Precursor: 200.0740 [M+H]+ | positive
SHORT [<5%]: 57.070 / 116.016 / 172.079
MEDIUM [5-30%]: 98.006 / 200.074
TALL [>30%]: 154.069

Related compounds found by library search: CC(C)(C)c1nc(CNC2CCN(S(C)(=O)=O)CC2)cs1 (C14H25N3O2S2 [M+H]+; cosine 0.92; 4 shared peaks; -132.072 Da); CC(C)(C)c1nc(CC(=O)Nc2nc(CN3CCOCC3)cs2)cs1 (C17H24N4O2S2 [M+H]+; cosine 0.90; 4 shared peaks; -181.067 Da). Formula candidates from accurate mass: C9H13NO2S (+0.1 ppm), C7H7F2N5 (-1.1 ppm), C4H14ClN5S (+4.4 ppm). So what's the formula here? C9H13NO2S. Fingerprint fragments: 57.070 = butyl cation. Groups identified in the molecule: carboxylic acid, thiazole. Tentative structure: CC(C)(C)c1nc(CC(=O)O)cs1. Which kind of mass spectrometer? Orbitrap ID-X. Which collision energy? NCE 30.
